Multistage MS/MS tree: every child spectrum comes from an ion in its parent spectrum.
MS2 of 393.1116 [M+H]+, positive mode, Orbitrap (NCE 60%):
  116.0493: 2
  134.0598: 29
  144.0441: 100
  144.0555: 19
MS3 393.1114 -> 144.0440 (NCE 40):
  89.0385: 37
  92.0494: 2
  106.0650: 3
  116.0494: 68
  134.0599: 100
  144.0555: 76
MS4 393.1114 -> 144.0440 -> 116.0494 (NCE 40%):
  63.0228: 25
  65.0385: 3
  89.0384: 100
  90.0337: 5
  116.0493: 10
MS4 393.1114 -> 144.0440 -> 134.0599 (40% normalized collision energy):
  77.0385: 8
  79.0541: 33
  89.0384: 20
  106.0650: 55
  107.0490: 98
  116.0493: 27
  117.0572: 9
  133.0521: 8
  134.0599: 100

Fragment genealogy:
C21H18ClN4O2+ -(C12H12ClN3O)-> C9H6NO+ -(CO)-> C8H6N+
1. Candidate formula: C21H17ClN4O2
2. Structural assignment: O=C(c1cccc2[nH]ccc12)N1CCCC1c1nc(-c2cccc(Cl)c2)no1
3. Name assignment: 4-{2-[3-(3-CHLOROPHENYL)-1,2,4-OXADIAZOL-5-YL]PYRROLIDINE-1-CARBONYL}-1H-INDOLE
